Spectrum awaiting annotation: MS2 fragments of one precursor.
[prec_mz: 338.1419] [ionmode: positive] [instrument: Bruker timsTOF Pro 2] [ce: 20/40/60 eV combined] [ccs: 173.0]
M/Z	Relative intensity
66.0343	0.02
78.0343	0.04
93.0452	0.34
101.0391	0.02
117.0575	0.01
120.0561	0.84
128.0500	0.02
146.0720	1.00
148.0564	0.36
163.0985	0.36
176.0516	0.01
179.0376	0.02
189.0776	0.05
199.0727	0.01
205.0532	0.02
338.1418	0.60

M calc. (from [M+H]+): 338.1419 - 1.0073 = 337.1346 Da
The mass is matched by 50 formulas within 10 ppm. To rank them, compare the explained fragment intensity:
C15H17F2N5O2 -1.2 ppm, 100%
C18H16FN5O +2.2 ppm, 100%
C16H21FN3O2P -2.7 ppm, 100%
C17H21ClFN3O -3.2 ppm, 100%
C13H19N7O2S +7.5 ppm, 100%
Product-ion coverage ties C18H16FN5O with C15H17F2N5O2; formula assigned as C18H16FN5O (+2.2 ppm, RDBE 13).
Here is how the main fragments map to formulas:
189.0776 C9H9N4O+, loss of C9H8FN
148.0564 C9H7FN+, loss of C9H10N4O
120.0561 C6H6N3+, loss of C12H11FN2O
Here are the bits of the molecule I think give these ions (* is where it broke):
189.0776 *C(=O)NC(C)c1nnc2ccccn12
148.0564 *Cc1c[nH]c2cc(F)ccc12
120.0561 *c1nnc2ccccn12
What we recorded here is 2-(6-fluoro-1H-indol-3-yl)-N-(1-{[1,2,4]triazolo[4,3-a]pyridin-3-yl}ethyl)acetamide, with formula C18H16FN5O and SMILES Fc1ccc2c(CC(=O)NC(C)c3nnc4ccccn34)c[nH]c2c1.
Other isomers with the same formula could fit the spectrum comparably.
